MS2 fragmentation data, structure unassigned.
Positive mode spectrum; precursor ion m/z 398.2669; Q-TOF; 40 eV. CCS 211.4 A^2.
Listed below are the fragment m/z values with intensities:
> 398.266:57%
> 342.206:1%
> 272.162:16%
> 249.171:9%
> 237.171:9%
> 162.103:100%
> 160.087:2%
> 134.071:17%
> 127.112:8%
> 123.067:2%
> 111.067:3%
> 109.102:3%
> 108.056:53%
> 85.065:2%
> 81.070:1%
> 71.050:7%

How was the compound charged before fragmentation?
[M+H]+
Which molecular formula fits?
C21H31N7O
Name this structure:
N4-[2-(propan-2-yl)oxan-3-yl]-N6-[1-(pyrimidin-2-yl)piperidin-4-yl]pyrimidine-4,6-diamine
Canonical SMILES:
CC(C)C1OCCCC1Nc1cc(NC2CCN(c3ncccn3)CC2)ncn1
